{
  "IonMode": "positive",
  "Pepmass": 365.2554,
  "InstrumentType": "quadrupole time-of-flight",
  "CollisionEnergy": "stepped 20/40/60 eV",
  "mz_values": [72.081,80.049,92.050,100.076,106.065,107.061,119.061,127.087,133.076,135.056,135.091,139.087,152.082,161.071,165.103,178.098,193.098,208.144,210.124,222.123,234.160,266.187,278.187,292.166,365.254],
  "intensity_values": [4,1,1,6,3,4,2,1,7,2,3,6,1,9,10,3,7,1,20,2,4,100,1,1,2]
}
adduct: [M+H]+
candidate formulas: C16H33FN4O4 (-1.3 ppm), C19H32N4O3 (+1.9 ppm), C13H33N8O2P (+4.7 ppm), C14H30F2N8O (-8.1 ppm), C17H31F3N4O (+8.6 ppm); 21 CHNOPSFCl formulas within 10 ppm
formula: C19H32N4O3
fragments: 266.187 C14H24N3O2+; 210.124 C10H16N3O2+; 165.103 C9H13N2O+
name: (4S,5R)-1-tert-butyl-5-[1-(2-methoxyethyl)-1H-pyrazol-4-yl]-4-{[(oxolan-3-yl)amino]methyl}pyrrolidin-2-one
smiles: COCCn1cc(C2C(CNC3CCOC3)CC(=O)N2C(C)(C)C)cn1
